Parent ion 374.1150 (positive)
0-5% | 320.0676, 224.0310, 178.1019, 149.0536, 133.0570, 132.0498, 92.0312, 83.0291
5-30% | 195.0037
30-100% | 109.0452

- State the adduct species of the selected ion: [M+H]+
- Formula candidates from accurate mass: C16H18F3N3O2S (+1.5 ppm), C17H21ClFNO5 (-4.0 ppm), C21H18ClF2NO (+8.6 ppm); 120 CHNOPSFCl formulas within 10 ppm
- What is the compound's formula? C16H18F3N3O2S
- 2D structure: O=S(=O)(c1cnn(CC(F)F)c1)N(Cc1ccc(F)cc1)CC1CC1
- MS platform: Bruker timsTOF Pro 2
- Energy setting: 40 eV
- Collision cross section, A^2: 177.9
